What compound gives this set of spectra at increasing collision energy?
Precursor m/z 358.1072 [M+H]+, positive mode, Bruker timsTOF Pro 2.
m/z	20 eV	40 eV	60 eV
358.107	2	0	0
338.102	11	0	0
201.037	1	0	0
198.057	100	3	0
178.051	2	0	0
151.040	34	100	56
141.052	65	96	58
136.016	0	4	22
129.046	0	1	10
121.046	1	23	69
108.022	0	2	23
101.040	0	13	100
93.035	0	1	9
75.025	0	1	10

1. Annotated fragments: 338.102 C17H15F3NO3+; 198.057 C9H9FNO3+; 151.040 C8H7O3+
2. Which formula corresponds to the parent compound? C17H15F4NO3
3. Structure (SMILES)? COc1cccc(C(=O)NC(C)c2ccc(F)cc2F)c1OC(F)F
